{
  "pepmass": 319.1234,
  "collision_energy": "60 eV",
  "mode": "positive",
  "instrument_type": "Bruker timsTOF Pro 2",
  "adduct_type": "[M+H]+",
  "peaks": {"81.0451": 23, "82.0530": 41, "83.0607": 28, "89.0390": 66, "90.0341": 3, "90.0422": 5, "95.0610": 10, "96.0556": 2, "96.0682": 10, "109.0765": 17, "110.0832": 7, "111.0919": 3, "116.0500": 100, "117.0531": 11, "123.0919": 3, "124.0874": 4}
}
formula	C15H18N4O2S
smiles	Cc1cc(C#N)ccc1S(=O)(=O)NCCCn1ccnc1C
